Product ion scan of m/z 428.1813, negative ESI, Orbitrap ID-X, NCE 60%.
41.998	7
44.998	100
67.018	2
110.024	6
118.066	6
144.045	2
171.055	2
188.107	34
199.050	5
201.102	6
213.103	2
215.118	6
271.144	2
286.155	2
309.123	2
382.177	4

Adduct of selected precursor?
[M+HCOO]-
Monoisotopic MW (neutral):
383.1845
Formulas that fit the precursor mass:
C13H29N5O6S (-2.0 ppm), C10H26F4N7O2P (+2.4 ppm), C21H25N3O4 (-3.7 ppm), C18H35Cl2NOS (+3.8 ppm), C13H27ClFN7O3 (-4.4 ppm); 37 CHNOPSFCl formulas within 5 ppm
Formula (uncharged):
C21H25N3O4
Annotated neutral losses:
CH2O2 (formic acid from the adduct) to 382.177
Any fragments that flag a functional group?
41.998 = cyanate
Which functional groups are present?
amide, benzene ring, furan
In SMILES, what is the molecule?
CCCC(=O)Nc1ccc2c(c1)CN(C(=O)c1ccco1)C(C(=O)N(C)C)C2
What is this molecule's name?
7-BUTANAMIDO-2-(FURAN-2-CARBONYL)-N,N-DIMETHYL-1,2,3,4-TETRAHYDROISOQUINOLINE-3-CARBOXAMIDE
